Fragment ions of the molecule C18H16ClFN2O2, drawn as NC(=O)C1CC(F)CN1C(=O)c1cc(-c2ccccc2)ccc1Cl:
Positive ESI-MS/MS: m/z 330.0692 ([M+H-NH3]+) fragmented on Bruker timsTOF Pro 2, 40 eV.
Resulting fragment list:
strong (>30%): 152.0621 215.0259 [C13H8ClO+]
medium (5-30%): 187.0314 [C12H8Cl+]
CCS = 180.7
